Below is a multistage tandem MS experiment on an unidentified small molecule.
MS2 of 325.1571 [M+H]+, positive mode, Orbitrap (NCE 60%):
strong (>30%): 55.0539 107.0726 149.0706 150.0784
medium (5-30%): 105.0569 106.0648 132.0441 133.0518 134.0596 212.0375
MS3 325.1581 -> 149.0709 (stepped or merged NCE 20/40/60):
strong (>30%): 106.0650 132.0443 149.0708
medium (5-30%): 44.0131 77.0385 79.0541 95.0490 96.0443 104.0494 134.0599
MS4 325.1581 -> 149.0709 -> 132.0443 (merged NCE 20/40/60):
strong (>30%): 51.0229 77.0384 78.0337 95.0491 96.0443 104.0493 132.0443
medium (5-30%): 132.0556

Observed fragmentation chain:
C16H25N2O3S+ -(C8H16O2S)-> C8H9N2O+ -(H3N)-> C8H6NO+
Q: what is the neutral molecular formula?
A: C16H24N2O3S
Q: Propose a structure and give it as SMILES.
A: C(=O)(NC1CCCCCC1)c1ccc(N(C)S(C)(=O)=O)cc1
